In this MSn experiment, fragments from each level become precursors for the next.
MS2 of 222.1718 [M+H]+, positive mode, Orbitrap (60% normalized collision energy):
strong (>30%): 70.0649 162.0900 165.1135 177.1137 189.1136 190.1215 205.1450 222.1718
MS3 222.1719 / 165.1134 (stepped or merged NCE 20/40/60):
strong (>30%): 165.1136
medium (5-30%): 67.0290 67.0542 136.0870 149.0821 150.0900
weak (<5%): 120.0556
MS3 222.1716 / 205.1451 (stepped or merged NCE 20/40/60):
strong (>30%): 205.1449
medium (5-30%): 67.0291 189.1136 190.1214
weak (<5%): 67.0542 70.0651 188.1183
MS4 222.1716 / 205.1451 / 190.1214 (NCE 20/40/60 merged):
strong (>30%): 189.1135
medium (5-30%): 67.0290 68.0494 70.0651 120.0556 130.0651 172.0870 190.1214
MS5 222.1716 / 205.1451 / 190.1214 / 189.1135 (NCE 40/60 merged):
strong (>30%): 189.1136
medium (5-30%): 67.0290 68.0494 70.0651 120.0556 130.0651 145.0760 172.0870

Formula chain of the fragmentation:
C11H20N5+, minus C3H7N gives C8H13N4+
C11H20N5+, minus H3N gives C11H17N4+, minus CH3 gives C10H14N4+, minus H gives C10H13N4+
FORMULA: C11H19N5
SMILES: n1c(C(C)C)cc(N2CCC(N)C2)nc1N
